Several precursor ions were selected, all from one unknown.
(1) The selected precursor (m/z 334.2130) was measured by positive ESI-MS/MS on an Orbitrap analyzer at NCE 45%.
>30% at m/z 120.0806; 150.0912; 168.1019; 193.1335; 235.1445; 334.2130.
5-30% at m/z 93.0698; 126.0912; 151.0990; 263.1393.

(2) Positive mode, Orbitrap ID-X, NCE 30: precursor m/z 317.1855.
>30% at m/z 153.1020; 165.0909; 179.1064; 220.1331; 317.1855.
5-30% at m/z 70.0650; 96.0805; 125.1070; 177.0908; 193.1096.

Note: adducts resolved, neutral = 316.1792 from 334.2130 as [M+NH4]+, 316.1782 from 317.1855 as [M+H]+.
Top-ranked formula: C18H24N2O3
Major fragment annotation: from the [M+H]+ precursor, 220.1331 C13H18NO2+, 193.1096 C11H15NO2+, 179.1064 C11H15O2+, 165.0909 C10H13O2+, 153.1020 C8H13N2O+
Assigned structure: COc1cc2c(cc1OC)CN(C1CCN(C3CC3)C1=O)CC2
